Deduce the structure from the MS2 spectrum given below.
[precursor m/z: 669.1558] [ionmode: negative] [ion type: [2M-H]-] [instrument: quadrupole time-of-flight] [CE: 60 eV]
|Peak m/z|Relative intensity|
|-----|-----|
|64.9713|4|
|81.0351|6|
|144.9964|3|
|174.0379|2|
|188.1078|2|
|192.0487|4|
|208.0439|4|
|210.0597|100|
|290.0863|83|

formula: C16H17NO5S
name: 4-{[cyclopropyl(phenyl)methyl]sulfamoyl}-5-methylfuran-2-carboxylic acid
smiles: Cc1oc(C(=O)O)cc1S(=O)(=O)NC(c1ccccc1)C1CC1
